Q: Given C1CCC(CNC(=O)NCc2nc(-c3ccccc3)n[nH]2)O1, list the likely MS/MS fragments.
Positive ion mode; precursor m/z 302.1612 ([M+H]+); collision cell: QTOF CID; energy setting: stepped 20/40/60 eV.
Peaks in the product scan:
MAJOR (above 30% of base peak): 104.0500, 158.0719 [C9H8N3+], 175.0985 [C9H11N4+]
MODERATE (5-30%): 85.0652 [C5H9O+], 102.0917 [C5H12NO+], 201.0778 [C10H9N4O+]
MINOR (below 5%): 77.0391 [C6H5+], 103.0546, 130.0653, 146.0718 [C8H8N3+], 302.1618 [C15H20N5O2+]
